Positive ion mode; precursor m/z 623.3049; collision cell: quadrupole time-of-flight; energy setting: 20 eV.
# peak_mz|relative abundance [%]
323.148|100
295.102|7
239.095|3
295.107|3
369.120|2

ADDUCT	[2M+Na]+
FORMULA	C16H20N4O2
SMILES	CN(Cc1cnc(N(C)C)nc1)C(=O)Cc1ccccc1O
